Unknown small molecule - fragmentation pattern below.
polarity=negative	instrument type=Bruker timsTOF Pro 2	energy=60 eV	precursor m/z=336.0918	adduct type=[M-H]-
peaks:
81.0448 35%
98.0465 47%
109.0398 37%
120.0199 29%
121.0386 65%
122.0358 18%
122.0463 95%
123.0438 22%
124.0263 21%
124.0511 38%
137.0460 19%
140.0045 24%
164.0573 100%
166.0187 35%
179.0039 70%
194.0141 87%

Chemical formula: C17H15N5OS
Inferred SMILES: Nc1nn2c(=O)cc(CSCc3cccc4ccccc34)nc2[nH]1
